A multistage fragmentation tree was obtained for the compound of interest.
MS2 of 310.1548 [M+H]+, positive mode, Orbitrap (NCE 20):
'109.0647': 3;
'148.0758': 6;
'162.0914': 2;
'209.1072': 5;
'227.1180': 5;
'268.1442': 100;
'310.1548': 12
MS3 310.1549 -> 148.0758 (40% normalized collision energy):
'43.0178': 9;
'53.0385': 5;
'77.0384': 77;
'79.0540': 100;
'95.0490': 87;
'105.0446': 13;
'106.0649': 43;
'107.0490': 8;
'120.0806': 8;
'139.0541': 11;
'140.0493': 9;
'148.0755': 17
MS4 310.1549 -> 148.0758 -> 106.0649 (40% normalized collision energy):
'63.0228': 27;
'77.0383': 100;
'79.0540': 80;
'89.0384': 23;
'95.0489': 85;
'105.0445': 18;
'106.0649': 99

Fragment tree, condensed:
C18H20N3O2+ -(C9H10N2O)-> C9H10NO+ -(C2H2O)-> C7H8N+
formula: C18H19N3O2
smiles: CC(=O)N(C(C)=O)c1ccc(N=Nc2ccccc2C)cc1C
name: Diacetazotol
